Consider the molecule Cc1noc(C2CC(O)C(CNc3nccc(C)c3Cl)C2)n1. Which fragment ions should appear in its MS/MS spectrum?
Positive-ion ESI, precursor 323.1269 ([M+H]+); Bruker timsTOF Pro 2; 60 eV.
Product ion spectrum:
Abundant (>30%): 77.039 [C6H5+]	79.055 [C6H7+]	126.011 [C6H5ClN+]	155.038 [C7H8ClN2+]. Less abundant (5-30%): 90.034 [C6H4N+]	99.000	119.060 [C7H7N2+]	143.038 [C6H8ClN2+].
